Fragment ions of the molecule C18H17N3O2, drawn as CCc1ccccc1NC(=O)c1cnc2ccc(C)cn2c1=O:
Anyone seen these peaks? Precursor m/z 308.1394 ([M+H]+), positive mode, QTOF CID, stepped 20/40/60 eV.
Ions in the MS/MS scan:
m/z = 308.140 92.050 187.051 190.087 119.061 161.072 172.076 148.077 65.039 174.057 130.066 175.062
Abundance = 1.000 0.944 0.619 0.352 0.292 0.141 0.137 0.088 0.059 0.050 0.043 0.043
annotation = [C18H18N3O2+] [C6H6N+] [C10H7N2O2+] - [C7H7N2+] [C9H9N2O+] - [C9H10NO+] - - [C9H8N+] -
Collision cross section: 180.6
